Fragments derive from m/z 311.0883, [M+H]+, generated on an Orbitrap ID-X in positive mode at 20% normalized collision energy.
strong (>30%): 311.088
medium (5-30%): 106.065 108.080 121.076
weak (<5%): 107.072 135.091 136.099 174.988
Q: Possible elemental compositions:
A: C14H18N2O2S2 (+0.2 ppm), C10H15FN2O8 (-0.7 ppm), C12H19ClO7 (-2.9 ppm); 30 CHNOPSFCl formulas within 5 ppm
Q: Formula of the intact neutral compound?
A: C14H18N2O2S2
Q: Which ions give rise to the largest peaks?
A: 136.099 C8H12N2+, 135.091 C8H11N2+, 121.076 C7H9N2+, 108.080 C7H10N+, 106.065 C7H8N+
Q: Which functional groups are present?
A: sulfonamide, pyridine, thiophene
Q: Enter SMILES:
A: Cc1cc(S(=O)(=O)N(C)C(C)c2cccnc2)sc1C
